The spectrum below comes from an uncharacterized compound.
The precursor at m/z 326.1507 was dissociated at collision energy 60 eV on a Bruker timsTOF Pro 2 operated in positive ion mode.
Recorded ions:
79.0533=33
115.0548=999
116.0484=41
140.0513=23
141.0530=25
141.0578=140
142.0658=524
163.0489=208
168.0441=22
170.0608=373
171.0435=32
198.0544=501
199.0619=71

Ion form [M+H]+; neutral M computed as 326.1507 - 1.0073 = 325.1434.
A 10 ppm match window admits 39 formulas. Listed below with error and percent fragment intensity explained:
C18H19N3O3 +2.4 ppm, 100%
C11H16FN9O2 +7.1 ppm, 98%
C13H17F2N7O -8.7 ppm, 98%
Result: C18H19N3O3 (+2.4 ppm, RDBE 11). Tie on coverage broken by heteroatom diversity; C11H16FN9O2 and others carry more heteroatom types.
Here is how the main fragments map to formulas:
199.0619 C12H9NO2+, loss of C6H11N2O
198.0544 C12H8NO2+, loss of C6H12N2O
170.0608 C11H8NO+, loss of C7H12N2O2
163.0489 C8H7N2O2+, loss of C10H13NO
142.0658 C10H8N+, loss of C8H12N2O3
141.0578 C10H7N+, loss of C8H13N2O3
79.0533 C6H7+, loss of C12H13N3O3
Thus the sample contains 2-[1-(3-phenoxypyridine-2-carbonyl)pyrrolidin-3-yl]acetamide (C18H19N3O3), drawn as NC(=O)CC1CCN(C(=O)c2ncccc2Oc2ccccc2)C1.
